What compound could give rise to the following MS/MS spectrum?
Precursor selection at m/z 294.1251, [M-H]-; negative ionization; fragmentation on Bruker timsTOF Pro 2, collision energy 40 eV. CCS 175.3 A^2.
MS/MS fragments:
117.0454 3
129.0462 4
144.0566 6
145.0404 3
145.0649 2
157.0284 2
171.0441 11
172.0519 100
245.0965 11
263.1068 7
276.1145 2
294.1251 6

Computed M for [M-H]-: 294.1251 + 1.0073 = 295.1324
Candidates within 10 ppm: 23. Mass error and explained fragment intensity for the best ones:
C8H19FN7O2P +0.6 ppm, 90%
C17H17N3O2 +1.0 ppm, 100%
C14H18FN3O3 -2.9 ppm, 100%
C15H22NO3P -4.6 ppm, 88%
C10H14FN9O +6.2 ppm, 92%
Rather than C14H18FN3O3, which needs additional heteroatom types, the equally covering C17H17N3O2 is selected (+1.0 ppm, RDBE 11).
Fragments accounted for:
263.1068 C16H13N3O-, loss of CH3O
245.0965 C16H11N3-, loss of CH5O2
172.0519 C9H6N3O-, loss of C8H10O
144.0566 C8H6N3-, loss of C9H10O2
129.0462 C8H5N2-, loss of C9H11NO2
Verdict: COCc1cccc(C(=O)Nc2ccc(C)c3cn[nH]c23)c1 (formula C17H17N3O2).
